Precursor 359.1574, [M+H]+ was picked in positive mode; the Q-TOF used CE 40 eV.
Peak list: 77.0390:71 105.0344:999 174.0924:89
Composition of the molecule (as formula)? C20H20F2N2O2. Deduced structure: O=C(NCCc1c(F)cccc1F)C1CCCN1C(=O)c1ccccc1.
